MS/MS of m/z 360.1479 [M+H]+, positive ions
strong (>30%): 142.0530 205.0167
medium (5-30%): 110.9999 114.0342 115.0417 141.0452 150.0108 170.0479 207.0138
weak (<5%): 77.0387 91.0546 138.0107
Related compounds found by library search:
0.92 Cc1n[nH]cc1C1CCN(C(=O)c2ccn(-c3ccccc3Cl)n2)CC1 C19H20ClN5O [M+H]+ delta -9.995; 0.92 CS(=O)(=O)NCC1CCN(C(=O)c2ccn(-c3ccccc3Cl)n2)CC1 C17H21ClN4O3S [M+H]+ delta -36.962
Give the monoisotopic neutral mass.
359.1401
Which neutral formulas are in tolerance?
C19H22ClN3O2 (+1.6 ppm), C17H21N5O2S (-2.7 ppm), C16H22FNO7 (+7.2 ppm), C14H19F6N3O (-7.3 ppm), C20H25NOS2 (+8.0 ppm); 69 CHNOPSFCl formulas within 10 ppm
Proposed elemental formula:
C19H22ClN3O2
Looking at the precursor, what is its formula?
C19H23ClN3O2+
Q: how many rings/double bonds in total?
10
List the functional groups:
amide; benzene ring; pyrrolidine; pyrazole; aryl chloride
Annotation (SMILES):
C1(OCC)CC2(CCN(C(=O)c3ccn(-c4ccccc4Cl)n3)C2)C1
Compound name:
6-[1-(2-chlorophenyl)-1H-pyrazole-3-carbonyl]-2-ethoxy-6-azaspiro[3.4]octane
Instrument:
Bruker timsTOF Pro 2
Energy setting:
60 eV
Collision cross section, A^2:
190.2
